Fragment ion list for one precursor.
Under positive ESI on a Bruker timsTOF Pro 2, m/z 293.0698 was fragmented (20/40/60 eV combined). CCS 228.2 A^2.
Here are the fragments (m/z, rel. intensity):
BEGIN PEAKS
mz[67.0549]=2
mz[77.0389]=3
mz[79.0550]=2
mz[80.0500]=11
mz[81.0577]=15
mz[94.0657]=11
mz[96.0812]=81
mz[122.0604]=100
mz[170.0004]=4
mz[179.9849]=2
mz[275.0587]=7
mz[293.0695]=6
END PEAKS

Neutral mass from [M+H]+: 293.0698 - 1.0073 = 292.0625 Da.
Of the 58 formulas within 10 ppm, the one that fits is C14H13ClN2O3 (+3.6 ppm, RDBE 9).
Subformula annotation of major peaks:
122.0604 C7H8NO+, loss of C7H6ClNO2
96.0812 C6H10N+, loss of C8H4ClNO3
94.0657 C6H8N+, loss of C8H6ClNO3
81.0577 C5H7N+, loss of C9H7ClNO3
80.0500 C5H6N+, loss of C9H8ClNO3
Fragments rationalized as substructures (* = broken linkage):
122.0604 *C(=O)c1ccc(C)n1C
96.0812 *c1ccc(C)n1C
94.0657 *c1ccc(C)n1C
ID: Cc1ccc(C(=O)Nc2ccc(Cl)c(C(=O)O)c2)n1C  FORMULA: C14H13ClN2O3
